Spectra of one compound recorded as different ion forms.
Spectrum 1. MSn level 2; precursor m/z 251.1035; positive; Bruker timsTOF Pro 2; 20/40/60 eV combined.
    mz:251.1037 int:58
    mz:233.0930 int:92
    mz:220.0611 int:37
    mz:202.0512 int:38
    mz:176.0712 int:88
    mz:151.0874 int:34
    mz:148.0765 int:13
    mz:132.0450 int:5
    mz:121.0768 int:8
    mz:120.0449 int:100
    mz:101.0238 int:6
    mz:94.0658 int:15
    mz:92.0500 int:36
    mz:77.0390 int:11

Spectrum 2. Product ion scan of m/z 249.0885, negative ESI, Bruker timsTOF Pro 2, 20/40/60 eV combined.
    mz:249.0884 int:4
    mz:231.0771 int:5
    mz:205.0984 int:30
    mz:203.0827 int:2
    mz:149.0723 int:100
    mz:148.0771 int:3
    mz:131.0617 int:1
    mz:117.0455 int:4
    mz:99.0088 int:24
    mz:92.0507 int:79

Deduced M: 250.0962 from 251.1035 as [M+H]+; 250.0958 from 249.0885 as [M-H]-.
1. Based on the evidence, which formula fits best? C12H14N2O4
2. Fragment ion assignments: from the [M-H]- precursor, 231.0771 C12H11N2O3-; 205.0984 C11H13N2O2-; 149.0723 C8H9N2O-; 99.0088 C4H3O3-; 92.0507 C6H6N-
3. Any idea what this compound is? 3-{[4-(methylcarbamoyl)phenyl]carbamoyl}propanoic acid
4. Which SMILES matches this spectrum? CNC(=O)c1ccc(NC(=O)CCC(=O)O)cc1
